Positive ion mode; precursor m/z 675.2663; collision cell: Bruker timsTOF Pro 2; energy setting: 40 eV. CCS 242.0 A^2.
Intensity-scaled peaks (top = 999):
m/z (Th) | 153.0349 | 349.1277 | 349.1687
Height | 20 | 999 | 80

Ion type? [2M+Na]+. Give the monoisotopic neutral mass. 326.1379. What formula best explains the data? C17H18N4O3. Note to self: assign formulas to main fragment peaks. 349.1277 C17H18N4NaO3+. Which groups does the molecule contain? amide; nitrile; benzene ring; pyrimidine. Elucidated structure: Cc1ccc(NC(=O)Cn2c(=O)c(C#N)c(C)n(C)c2=O)c(C)c1.
